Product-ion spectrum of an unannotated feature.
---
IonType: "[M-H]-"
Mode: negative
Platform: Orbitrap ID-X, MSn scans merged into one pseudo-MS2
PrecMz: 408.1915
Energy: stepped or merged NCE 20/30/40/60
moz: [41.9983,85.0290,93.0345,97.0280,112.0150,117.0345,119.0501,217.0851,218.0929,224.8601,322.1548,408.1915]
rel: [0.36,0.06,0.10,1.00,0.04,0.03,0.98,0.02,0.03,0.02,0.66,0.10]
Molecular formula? C23H27N3O4. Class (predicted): Benzene and substituted derivatives / Phenoxyacetic acid derivatives. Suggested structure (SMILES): Cc1ccc(Cn2nc(CCCc3ccc(OC(C)(C)C(=O)O)cc3)[nH]c2=O)cc1.
